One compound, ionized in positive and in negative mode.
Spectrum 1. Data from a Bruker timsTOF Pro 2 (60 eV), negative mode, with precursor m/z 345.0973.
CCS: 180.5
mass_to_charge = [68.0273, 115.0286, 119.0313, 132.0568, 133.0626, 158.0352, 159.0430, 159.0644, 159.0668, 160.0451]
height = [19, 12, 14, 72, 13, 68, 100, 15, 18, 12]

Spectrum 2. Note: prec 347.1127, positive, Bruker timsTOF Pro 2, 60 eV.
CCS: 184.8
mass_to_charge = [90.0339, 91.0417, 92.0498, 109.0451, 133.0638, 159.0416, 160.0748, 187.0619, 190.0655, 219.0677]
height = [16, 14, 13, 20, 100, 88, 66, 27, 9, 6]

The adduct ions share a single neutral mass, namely 346.1046 from 345.0973 as [M-H]-; 346.1054 from 347.1127 as [M+H]+.
Q: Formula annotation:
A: C17H13F3N4O
Q: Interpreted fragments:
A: from the [M-H]- precursor, 159.0668 C8H7N4-, 159.0430 C8H6F3-, 68.0273 C2H2N3-
Q: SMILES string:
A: O=C(Cc1ccccc1C(F)(F)F)Nc1cccc(-n2cnnc2)c1
Q: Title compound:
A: N-[3-(4H-1,2,4-triazol-4-yl)phenyl]-2-[2-(trifluoromethyl)phenyl]acetamide
